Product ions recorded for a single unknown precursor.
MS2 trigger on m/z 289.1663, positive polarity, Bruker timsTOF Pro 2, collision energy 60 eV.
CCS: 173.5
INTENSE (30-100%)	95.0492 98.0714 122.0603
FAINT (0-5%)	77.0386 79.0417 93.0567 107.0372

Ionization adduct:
[M+H]+
Monoisotopic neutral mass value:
288.1586
Which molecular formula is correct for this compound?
C15H20N4O2
What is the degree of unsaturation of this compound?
8
What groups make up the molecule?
amide; methoxy; benzene ring
Canonical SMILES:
CC(CC(=O)Nc1ccc(OC)cc1)n1nc(C)nc1C
